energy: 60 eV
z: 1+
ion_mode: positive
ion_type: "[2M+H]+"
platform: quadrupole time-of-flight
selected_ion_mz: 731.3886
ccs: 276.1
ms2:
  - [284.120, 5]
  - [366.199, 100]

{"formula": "C22H24FN3O", "precursor_ion": "C44H49F2N6O2+", "smiles": "O=C(Cc1c[nH]c2ncccc12)N(Cc1ccccc1F)C1CCCCC1"}
